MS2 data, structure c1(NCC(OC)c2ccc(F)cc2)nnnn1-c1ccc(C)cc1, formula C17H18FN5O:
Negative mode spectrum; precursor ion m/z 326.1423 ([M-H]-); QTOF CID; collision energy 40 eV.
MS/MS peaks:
+++, over 30% | 131.0613 / 174.0786 [C8H8N5-]
++, 5 to 30% | 146.0725
CCS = 179.7
